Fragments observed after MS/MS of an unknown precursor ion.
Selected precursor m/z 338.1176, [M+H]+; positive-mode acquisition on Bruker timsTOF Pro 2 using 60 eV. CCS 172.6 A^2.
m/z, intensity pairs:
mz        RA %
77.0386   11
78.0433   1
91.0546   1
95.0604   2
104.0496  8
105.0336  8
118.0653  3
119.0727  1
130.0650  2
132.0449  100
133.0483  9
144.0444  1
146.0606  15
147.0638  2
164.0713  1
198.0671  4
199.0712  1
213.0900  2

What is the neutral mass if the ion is [M+H]+? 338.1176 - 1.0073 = 337.1103 Da.
Exam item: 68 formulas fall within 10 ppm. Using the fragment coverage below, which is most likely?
C13H13F2N7O2 +1.3 ppm, 100%
C15H19N3O4S +2.1 ppm, 100%
C10H14F3N7O3 -2.1 ppm, 99%
C11H18F2N5O3P -3.6 ppm, 99%
C9H20N7O3PS +5.1 ppm, 99%
NOTE: C15H19N3O4S and C13H13F2N7O2 tie on coverage -> reporting C15H19N3O4S (+2.1 ppm, RDBE 8)
Observed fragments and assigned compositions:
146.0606 C9H8NO+, loss of C6H12N2O3S
132.0449 C8H6NO+, loss of C7H14N2O3S
118.0653 C8H8N+, loss of C7H12N2O4S
105.0336 C7H5O+, loss of C8H15N3O3S; benzoyl
104.0496 C7H6N+, loss of C8H14N2O4S
77.0386 C6H5+, loss of C9H15N3O4S; phenyl
Candidate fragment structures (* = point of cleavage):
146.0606 *C(=O)c1ccccc1N(*)CC
118.0653 *c1ccccc1N(*)CC
105.0336 *C(=O)c1ccccc1*
77.0386 *c1ccccc1*
Record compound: methyl 2-(N-ethyl-1,2-dimethyl-1H-imidazole-4-sulfonamido)benzoate [C15H19N3O4S] CCN(c1ccccc1C(=O)OC)S(=O)(=O)c1cn(C)c(C)n1
